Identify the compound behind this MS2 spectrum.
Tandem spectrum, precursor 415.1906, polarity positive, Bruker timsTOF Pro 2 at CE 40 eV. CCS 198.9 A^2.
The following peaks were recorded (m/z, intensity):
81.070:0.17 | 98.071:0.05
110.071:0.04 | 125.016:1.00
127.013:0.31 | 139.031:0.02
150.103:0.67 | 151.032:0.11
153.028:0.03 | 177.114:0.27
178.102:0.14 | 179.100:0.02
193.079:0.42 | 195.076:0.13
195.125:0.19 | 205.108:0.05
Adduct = [M+H]+
Formula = C22H27ClN4O2
Smiles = Cn1ccc(N2CCCC(NC(=O)C3(c4cccc(Cl)c4)CCCCC3)C2=O)n1
